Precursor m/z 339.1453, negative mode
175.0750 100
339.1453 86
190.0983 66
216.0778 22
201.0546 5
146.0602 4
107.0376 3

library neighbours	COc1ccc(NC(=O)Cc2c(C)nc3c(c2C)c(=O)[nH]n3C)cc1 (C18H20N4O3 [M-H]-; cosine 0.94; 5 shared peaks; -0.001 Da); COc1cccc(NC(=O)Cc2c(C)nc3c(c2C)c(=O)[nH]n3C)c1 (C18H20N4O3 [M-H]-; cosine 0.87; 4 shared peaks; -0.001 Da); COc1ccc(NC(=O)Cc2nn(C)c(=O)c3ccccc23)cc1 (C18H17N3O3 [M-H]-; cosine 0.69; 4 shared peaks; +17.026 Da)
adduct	[M-H]-
formula	C18H20N4O3
precursor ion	C18H19N4O3-
groups	amide; methoxy; benzene ring; pyridine; pyrazole
smiles	COc1ccccc1NC(=O)Cc1c(C)nc2c(c1C)c(=O)[nH]n2C
instrument	Bruker timsTOF Pro 2
collision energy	20/40/60 eV combined
ccs	194.2
